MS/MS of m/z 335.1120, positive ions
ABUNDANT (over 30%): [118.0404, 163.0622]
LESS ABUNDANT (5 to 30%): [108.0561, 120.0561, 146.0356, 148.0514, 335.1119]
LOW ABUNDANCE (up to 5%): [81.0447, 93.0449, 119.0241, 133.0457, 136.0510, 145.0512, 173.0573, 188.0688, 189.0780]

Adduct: [M+H]+
Candidate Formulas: C16H13F3N4O (+1.7 ppm), C10H18N6O5S (-3.6 ppm), C10H23FN2O5S2 (+4.4 ppm), C21H18O2S (+5.9 ppm); 82 CHNOPSFCl formulas within 10 ppm
Formula: C16H13F3N4O
Smiles: CC(NC(=O)c1ccc2nncn2c1)c1cccc(C(F)(F)F)c1
Instrument: Bruker timsTOF Pro 2
Collision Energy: 40 eV
Ccs: 182.5
